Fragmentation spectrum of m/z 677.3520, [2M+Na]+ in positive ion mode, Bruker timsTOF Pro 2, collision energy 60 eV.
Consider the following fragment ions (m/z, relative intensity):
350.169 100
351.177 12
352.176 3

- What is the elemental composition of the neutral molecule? C16H21N7O
- Fragment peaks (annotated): 350.169 C16H21N7NaO+
